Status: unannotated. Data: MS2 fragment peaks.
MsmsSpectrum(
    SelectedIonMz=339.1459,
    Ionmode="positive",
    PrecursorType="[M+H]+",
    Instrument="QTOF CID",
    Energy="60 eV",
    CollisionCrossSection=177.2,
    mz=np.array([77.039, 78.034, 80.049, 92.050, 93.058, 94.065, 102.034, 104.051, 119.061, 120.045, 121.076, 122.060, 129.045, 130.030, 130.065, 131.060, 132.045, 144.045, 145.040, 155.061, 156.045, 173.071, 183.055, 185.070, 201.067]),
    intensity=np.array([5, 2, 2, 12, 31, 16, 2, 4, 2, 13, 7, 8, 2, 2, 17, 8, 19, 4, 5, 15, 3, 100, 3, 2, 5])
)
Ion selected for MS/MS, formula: C18H19N4O3+. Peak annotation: 173.071 C10H9N2O+, 155.061 C10H7N2+, 132.045 C8H6NO+, 94.065 C6H8N+, 93.058 C6H7N+. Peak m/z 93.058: C6H7N+. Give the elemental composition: C18H18N4O3. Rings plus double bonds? 12. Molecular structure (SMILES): c1ccc(C(CO)NC(=O)CCc2nc3ccccc3c(=O)[nH]2)nc1.
